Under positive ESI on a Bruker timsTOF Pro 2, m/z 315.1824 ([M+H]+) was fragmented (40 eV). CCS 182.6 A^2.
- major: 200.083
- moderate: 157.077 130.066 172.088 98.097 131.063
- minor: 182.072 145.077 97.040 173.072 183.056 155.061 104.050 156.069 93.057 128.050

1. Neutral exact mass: 314.1743
2. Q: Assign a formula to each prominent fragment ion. 200.083 C11H10N3O+, 172.088 C10H10N3+, 157.077 C10H9N2+
3. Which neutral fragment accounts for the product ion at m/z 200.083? C6H13NO
4. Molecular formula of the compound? C17H22N4O2
5. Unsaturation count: 9
6. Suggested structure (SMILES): C1CCN(C(=O)Nc2cn(-c3ccccc3)nc2C)CCC1O
